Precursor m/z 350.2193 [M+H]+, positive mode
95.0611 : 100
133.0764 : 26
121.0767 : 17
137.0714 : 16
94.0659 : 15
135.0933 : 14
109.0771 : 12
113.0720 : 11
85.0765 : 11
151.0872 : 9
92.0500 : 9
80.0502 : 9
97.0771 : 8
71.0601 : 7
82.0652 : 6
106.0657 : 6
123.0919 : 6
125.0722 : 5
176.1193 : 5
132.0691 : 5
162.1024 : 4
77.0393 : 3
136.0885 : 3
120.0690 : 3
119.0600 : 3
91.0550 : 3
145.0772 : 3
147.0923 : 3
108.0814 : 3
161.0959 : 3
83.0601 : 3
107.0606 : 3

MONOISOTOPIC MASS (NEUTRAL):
349.2114
Elemental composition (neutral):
C17H27N5O3
What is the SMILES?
C1(=O)CN(C(=O)CN2CC(COCC)C(c3cnn(C)c3)C2)CCN1
Which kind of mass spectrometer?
Bruker timsTOF Pro 2
Energy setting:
60 eV
CCS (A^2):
191.8
